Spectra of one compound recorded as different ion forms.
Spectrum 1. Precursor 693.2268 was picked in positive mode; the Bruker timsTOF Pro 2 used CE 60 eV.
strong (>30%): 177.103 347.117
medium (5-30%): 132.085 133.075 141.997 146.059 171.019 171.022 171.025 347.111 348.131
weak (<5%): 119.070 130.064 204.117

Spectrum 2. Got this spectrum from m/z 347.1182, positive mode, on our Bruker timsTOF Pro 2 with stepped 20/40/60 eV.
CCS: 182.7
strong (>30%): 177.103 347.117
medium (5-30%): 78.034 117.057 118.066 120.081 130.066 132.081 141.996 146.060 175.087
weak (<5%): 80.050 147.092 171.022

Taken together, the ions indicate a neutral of 346.1098 from 693.2268 as [2M+H]+; 346.1109 from 347.1182 as [M+H]+.
{"formula": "C16H18N4O3S", "fragments": "from the [2M+H]+ precursor, 347.117 C16H19N4O3S+; 177.103 C10H13N2O+; 171.022 C6H7N2O2S+; 146.059 C9H8NO+; 141.997 C5H4NO2S+", "smiles": "CN1C(=O)CC(CNS(=O)(=O)c2cccnc2)C1c1cccnc1", "name": "N-{[(2R,3S)-1-methyl-5-oxo-2-(pyridin-3-yl)pyrrolidin-3-yl]methyl}pyridine-3-sulfonamide"}
